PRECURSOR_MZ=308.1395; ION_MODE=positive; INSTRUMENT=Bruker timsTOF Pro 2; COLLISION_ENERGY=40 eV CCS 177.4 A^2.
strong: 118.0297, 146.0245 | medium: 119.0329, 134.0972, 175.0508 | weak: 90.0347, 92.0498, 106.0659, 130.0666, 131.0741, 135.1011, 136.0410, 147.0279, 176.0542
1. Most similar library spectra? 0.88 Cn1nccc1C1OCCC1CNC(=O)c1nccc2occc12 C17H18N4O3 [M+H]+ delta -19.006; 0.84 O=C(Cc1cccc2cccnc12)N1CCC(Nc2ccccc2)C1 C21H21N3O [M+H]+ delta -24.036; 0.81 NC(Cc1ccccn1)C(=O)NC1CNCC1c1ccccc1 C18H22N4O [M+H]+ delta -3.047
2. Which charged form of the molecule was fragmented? [M+H]+
3. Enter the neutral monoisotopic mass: 307.1321
4. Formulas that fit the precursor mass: C18H17N3O2 (+0.5 ppm), C11H17N9S (-1.8 ppm), C12H23Cl2N5 (-2.7 ppm), C11H22FN5S2 (+7.0 ppm), C11H22N3O5P (+8.2 ppm); 31 CHNOPSFCl formulas within 10 ppm
5. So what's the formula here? C18H17N3O2
6. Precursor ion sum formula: C18H18N3O2+
7. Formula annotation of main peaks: 146.0245 C8H4NO2+; 134.0972 C9H12N+; 118.0297 C7H4NO+
8. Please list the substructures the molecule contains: amide, pyridine, furan
9. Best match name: 3-(1-{furo[3,2-c]pyridine-4-carbonyl}-3,3-dimethylazetidin-2-yl)pyridine
10. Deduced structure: CC1(C)CN(C(=O)c2nccc3occc23)C1c1cccnc1
